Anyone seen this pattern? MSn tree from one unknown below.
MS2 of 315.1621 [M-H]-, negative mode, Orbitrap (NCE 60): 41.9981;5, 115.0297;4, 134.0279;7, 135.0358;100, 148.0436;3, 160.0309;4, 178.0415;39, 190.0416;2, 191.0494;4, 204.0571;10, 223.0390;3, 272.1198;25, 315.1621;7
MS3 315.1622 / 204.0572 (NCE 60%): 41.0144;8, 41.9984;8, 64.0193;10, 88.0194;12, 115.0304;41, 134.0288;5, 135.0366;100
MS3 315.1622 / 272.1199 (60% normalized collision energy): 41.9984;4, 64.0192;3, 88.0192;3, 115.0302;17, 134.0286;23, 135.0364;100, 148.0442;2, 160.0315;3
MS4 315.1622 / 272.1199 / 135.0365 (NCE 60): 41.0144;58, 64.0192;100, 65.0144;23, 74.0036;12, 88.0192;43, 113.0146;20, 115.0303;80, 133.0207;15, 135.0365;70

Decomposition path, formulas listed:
C17H20FN4O-, minus C2H5N gives C15H15FN3O-, minus C8H11NO gives C7H4FN2-
Formula: C17H21FN4O
Smiles: CN1CCC2(CCCN2C(=O)c2cc(F)cc3[nH]cnc23)CC1
